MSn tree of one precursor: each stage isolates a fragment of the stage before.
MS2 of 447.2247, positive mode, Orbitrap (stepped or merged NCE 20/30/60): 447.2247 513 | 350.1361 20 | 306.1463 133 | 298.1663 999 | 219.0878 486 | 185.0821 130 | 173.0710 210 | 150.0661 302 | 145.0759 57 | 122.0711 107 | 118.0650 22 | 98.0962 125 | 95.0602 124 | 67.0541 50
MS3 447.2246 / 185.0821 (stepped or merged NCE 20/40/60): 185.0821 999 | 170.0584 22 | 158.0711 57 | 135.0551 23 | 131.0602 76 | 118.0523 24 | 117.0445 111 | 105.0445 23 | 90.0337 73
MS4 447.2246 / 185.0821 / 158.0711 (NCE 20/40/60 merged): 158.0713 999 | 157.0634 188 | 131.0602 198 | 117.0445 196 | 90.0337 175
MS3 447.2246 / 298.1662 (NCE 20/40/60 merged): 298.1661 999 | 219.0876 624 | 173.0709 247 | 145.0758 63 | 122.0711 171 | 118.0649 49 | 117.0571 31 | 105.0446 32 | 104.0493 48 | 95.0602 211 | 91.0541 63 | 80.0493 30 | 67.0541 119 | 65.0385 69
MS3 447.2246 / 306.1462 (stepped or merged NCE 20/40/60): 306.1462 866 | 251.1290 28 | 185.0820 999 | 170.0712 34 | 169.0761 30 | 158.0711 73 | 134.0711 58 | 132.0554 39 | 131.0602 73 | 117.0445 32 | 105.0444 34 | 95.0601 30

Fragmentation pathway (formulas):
C23H27N8O2+, minus C13H18N4O2 gives C10H9N4+, minus CHN gives C9H8N3+
C23H27N8O2+, minus C7H7N3O gives C16H20N5O+
Adduct: [M+H]+
Formula: C23H26N8O2
Smiles: Cc1cn2nc(OCC3CCN(C(=O)c4ccc(-n5nc(C)cc5C)nn4)CC3)ccc2n1
